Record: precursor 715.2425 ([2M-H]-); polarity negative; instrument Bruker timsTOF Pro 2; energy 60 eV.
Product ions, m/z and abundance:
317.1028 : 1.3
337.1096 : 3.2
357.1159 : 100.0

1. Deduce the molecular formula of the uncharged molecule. C18H16F2N4O2
2. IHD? 12
